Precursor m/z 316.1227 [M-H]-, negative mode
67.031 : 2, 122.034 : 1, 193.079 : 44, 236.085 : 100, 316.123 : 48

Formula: C17H20ClN3O
Rdbe: 9
Groups: amide, benzene ring, imidazole, aryl chloride
Smiles: O=C(NCc1c[nH]cn1)C1(c2cccc(Cl)c2)CCCCC1
Instrument: Bruker timsTOF Pro 2
Collision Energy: stepped 20/40 eV
Ccs: 179.0
